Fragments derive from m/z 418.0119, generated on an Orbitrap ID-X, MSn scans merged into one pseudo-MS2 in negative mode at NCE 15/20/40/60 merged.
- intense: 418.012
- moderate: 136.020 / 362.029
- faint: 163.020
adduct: [M+Cl]-
formula: C17H12F3NO4S
fragments: 136.020 C7H3FNO-
class: Ethers
smiles: CS(=O)(=O)c1ccc(Oc2cc(F)cc(C#N)c2)c2c1C(O)C(F)(F)C2
